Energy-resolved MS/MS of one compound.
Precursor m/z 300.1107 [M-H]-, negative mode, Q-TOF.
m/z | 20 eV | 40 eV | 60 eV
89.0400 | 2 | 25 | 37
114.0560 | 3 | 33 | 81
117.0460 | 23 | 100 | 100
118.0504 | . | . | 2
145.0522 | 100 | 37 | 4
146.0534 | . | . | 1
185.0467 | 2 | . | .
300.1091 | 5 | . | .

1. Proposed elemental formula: C14H15N5O3
2. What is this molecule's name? (2R)-1-[2-(5-phenyl-2H-1,2,3,4-tetrazol-2-yl)acetyl]pyrrolidine-2-carboxylic acid
3. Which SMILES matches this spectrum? O=C(O)C1CCCN1C(=O)Cn1nnc(-c2ccccc2)n1
